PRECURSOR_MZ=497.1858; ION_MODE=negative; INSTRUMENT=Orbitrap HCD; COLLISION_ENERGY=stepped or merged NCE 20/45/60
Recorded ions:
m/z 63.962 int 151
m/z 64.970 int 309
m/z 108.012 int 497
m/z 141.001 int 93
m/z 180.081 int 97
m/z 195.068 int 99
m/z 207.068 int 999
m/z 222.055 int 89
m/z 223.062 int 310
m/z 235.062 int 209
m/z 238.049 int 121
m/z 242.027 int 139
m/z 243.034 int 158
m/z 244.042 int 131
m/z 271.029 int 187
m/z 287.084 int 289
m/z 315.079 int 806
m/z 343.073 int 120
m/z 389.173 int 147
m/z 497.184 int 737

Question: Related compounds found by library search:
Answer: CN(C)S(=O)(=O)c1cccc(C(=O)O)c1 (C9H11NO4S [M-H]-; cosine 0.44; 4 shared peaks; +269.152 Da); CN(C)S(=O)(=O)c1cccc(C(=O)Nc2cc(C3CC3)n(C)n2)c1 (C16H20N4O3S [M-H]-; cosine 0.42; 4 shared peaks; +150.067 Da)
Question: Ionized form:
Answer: [M-H]-
Question: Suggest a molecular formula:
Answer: C25H30N4O5S
Question: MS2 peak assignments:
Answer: 315.079 C19H11N2O3-
Question: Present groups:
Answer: lactam, ketone, tertiary amine, sulfonamide, benzene ring, pyridine, piperidine
Question: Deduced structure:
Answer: CN(C)S(=O)(=O)c1ccc(C(O)=C2C(=O)C(=O)N(CCN3CCCCC3)C2c2cccnc2)cc1
